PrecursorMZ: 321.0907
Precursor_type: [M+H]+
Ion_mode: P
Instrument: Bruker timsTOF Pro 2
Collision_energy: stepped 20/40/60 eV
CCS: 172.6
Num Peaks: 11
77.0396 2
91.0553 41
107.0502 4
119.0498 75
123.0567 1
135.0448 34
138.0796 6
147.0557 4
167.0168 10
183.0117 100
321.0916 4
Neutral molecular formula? C15H16N2O4S
Can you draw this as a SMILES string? Cc1noc(C2CC2)c1NS(=O)(=O)c1ccc2c(c1)CCO2
